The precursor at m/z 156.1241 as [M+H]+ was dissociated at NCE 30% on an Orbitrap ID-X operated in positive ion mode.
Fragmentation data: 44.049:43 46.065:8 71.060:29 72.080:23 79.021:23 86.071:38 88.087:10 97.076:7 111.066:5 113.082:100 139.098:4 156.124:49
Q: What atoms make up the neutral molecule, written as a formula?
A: C6H13N5
Q: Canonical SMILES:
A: CC1N=C(N)NC(N(C)C)=N1
